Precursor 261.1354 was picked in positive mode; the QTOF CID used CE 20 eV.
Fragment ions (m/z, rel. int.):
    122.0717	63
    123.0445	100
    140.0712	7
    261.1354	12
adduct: [M+H]+
formula: C13H16N4O2
fragments: 140.0712 C7H10NO2+, 123.0445 C7H7O2+, 122.0717 C6H8N3+
smiles: CCc1occc1C(=O)NC1(c2nnc[nH]2)CCC1
